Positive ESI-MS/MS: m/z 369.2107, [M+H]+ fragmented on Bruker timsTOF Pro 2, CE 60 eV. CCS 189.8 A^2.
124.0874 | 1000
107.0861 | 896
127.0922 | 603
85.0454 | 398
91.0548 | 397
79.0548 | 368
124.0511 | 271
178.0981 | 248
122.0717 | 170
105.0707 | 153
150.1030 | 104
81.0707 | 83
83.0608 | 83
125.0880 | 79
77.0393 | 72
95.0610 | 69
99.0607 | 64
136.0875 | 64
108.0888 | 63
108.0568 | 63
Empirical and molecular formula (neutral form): C18H26F2N4O2
Precursor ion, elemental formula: C18H27F2N4O2+
Q: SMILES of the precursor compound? CC1CC(NC(=O)C2CC(F)(F)CCC2(C)C)C(=O)N1c1cnn(C)c1
